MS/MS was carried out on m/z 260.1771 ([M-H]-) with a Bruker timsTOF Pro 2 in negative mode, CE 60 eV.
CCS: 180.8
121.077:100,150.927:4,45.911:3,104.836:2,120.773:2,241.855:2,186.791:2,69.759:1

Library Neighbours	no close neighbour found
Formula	C15H23N3O
Smiles	Cc1ccc(NC(=O)NC(C)(C)C2CCC2)c(C)n1
